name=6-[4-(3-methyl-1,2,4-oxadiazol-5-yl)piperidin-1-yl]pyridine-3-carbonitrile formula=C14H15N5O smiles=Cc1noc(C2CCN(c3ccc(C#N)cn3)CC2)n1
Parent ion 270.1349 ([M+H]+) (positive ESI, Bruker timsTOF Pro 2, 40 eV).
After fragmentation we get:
103.0295, 24 C6H3N2+
105.0450, 7 C6H5N2+
130.0407, 7 C7H4N3+
132.0561, 100 C7H6N3+
156.0558, 7 C9H6N3+
158.0716, 41 C9H8N3+
184.0872, 26 C11H10N3+
186.1030, 13 C11H12N3+
Collision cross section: 167.0
